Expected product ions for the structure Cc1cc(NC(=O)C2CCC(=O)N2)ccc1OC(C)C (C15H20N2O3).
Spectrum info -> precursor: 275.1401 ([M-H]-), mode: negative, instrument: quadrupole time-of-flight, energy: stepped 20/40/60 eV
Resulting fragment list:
MID-SIZE PEAKS (5-30%): 92.0510, 120.0457, 275.1400
BIG PEAKS (>30%): 148.0406, 232.0853
Collision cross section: 174.9
